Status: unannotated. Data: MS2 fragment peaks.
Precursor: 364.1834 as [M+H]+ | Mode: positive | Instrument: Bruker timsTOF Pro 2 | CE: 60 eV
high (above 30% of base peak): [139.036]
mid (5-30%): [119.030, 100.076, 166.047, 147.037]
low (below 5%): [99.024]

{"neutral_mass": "363.1758", "diagnostic_ions": "100.076 = methylene-morpholinium", "formula": "C19H23F2N3O2", "smiles": "Fc1ccc(-c2nc(CN3CCC(CN4CCOCC4)C3)co2)cc1F"}
